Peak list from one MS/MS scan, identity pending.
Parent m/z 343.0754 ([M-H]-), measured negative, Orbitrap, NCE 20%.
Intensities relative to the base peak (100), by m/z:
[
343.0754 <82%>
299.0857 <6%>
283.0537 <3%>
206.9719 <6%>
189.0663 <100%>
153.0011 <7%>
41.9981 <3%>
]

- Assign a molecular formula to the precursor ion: C17H15N2O4S-
- Top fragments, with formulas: 299.0857 C16H15N2O2S-, 283.0537 C15H11N2O2S-, 189.0663 C10H9N2O2-, 153.0011 C7H5O2S-, 41.9981 CNO-
- What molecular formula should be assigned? C17H16N2O4S
- Equivalents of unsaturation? 11
- What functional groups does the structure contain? carboxylic acid, amide, lactam, benzene ring, thiophene
- Tentative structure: O=C(O)CC(NC(=O)c1ccc2c(c1)CCC(=O)N2)c1cccs1
